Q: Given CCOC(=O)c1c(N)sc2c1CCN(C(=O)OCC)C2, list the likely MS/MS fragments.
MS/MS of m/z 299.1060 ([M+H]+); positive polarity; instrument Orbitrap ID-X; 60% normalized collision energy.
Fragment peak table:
Major (>30%): 152.016 [C7H6NOS+]	170.027 [C7H8NO2S+]	181.043 [C8H9N2OS+] | Moderate (5-30%): 65.038	97.010	124.021 [C6H6NS+]	126.037 [C6H8NS+]	136.021 [C7H6NS+]	164.016 [C8H6NOS+]	164.034	182.045	225.033 [C9H9N2O3S+]
